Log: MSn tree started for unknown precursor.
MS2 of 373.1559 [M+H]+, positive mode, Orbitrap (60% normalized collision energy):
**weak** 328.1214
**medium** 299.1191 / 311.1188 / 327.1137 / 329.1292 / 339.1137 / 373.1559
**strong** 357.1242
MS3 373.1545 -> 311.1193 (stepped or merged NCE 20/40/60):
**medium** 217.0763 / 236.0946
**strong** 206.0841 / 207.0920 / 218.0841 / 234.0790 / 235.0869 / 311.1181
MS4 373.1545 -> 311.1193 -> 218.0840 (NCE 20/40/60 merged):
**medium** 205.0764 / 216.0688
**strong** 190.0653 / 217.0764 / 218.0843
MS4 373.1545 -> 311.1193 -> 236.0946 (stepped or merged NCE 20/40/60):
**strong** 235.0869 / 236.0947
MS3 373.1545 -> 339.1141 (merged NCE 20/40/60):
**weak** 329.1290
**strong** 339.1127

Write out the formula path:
C23H21N2O3+ -(C2H6O2)-> C21H15N2O+ -(C6H5O)-> C15H10N2+
C23H21N2O3+ -(C2H6O2)-> C21H15N2O+ -(C6H3)-> C15H12N2O+
C23H21N2O3+ -(CH6O)-> C22H15N2O2+
Proposed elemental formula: C23H20N2O3. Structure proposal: COc1cc2nccc(Nc3cccc(Oc4ccccc4)c3)c2cc1OC.
